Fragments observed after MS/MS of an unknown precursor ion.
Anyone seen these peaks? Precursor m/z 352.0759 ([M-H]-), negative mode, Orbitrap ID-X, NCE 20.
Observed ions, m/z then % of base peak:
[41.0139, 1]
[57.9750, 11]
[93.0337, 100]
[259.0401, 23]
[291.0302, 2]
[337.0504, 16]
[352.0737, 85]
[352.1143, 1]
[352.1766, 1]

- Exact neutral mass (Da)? 353.0834
- What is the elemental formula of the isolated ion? C18H14N3O3S-
- From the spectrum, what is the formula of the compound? C18H15N3O3S
- What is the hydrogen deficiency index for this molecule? 13
- What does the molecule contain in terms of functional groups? phenol, methoxy, benzene ring, thiazole
- Give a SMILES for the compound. COc1ccc(O)c(-c2csc3nc(COc4ccccc4)nn23)c1
